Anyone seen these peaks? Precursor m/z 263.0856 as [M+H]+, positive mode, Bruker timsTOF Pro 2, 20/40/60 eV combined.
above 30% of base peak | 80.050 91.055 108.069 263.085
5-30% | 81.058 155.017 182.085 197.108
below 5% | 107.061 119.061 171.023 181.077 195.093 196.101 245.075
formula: C13H14N2O2S
name: 4-methyl-N-(4-methylpyridin-2-yl)benzene-1-sulfonamide
smiles: Cc1ccc(S(=O)(=O)Nc2cc(C)ccn2)cc1
